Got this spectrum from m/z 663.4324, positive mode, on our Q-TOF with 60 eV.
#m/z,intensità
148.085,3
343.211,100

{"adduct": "[2M+Na]+", "formula": "C17H28N4O2", "smiles": "CN(CCn1cccn1)C(=O)NC1CCOC2(CCCCC2)C1"}
